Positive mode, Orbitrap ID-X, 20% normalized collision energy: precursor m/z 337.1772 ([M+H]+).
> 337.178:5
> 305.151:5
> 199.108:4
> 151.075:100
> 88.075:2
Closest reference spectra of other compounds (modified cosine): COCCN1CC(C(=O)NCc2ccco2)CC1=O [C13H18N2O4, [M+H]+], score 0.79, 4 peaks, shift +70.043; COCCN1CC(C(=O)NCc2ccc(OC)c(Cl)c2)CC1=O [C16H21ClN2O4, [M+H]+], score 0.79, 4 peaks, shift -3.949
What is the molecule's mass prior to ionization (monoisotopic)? 336.1685
Elemental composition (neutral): C17H24N2O5
Fragment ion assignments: 305.151 C16H21N2O4+; 199.108 C9H15N2O3+; 151.075 C9H11O2+
Which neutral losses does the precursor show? CH4O (methanol) to 305.151
Q: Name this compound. N-(2,5-DIMETHOXYBENZYL)-1-(2-METHOXYETHYL)-5-OXO-3-PYRROLIDINECARBOXAMIDE
2D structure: COCCN1CC(C(=O)NCc2cc(OC)ccc2OC)CC1=O
